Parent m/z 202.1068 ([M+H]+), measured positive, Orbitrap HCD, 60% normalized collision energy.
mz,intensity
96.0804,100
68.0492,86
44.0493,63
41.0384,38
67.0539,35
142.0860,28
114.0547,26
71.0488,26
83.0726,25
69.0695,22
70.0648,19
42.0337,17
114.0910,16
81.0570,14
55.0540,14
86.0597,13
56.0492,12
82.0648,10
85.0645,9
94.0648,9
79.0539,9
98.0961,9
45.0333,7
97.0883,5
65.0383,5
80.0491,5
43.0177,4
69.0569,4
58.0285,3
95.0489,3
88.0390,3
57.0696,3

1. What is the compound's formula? C9H15NO4
2. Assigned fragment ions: 96.0804 C6H10N+; 68.0492 C4H6N+; 67.0539 C5H7+; 44.0493 C2H6N+; 41.0384 C3H5+
3. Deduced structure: O(C)C1CCCCN(CC(=O)O)C1=O
